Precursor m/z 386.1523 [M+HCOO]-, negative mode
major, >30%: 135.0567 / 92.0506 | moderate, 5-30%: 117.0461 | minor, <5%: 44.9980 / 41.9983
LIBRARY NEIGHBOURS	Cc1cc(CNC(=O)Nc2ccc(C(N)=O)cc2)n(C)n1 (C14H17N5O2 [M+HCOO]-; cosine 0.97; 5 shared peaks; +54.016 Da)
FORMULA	C19H20FN3O2
GROUPS	amide; urea; benzene ring; pyrrolidine; aryl fluoride
SMILES	c1cc(NC(=O)N2CCCC2Cc2ccc(F)cc2)ccc1C(N)=O
INSTRUMENT	Orbitrap ID-X
COLLISION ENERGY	NCE 60%
